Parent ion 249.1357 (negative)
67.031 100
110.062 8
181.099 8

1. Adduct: [M-H]-
2. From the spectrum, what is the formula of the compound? C12H18N4O2
3. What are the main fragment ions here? 181.099 C9H13N2O2-; 110.062 C6H8NO-; 67.031 C3H3N2-
4. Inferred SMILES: CC1CC(=O)NC(C(=O)NCCn2cccn2)C1
5. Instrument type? Bruker timsTOF Pro 2
6. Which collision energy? 40 eV
7. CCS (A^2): 160.8
